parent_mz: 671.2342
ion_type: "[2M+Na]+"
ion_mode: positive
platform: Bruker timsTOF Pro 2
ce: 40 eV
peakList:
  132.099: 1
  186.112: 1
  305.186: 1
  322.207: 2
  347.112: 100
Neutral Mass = 324.1222
Formula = C17H16N4O3
Precursor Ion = C34H32N8NaO6+
Groups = amide; benzene ring; furan
Smiles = Cc1cc2c(cc1C)OC(C(=O)Nc1nnc(-c3ccoc3)[nH]1)C2
